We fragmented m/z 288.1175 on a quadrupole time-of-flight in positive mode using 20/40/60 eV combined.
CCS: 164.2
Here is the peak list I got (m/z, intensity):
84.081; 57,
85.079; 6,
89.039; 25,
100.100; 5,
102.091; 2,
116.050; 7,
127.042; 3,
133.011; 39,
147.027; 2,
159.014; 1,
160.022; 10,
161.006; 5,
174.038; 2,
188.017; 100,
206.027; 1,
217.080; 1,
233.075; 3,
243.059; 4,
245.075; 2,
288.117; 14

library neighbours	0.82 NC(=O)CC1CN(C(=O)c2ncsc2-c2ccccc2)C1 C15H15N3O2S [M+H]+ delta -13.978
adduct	[M+H]+
formula	C15H17N3OS
groups	amide, tertiary amine, benzene ring, thiazole
smiles	CN(C)C1CN(C(=O)c2ncsc2-c2ccccc2)C1
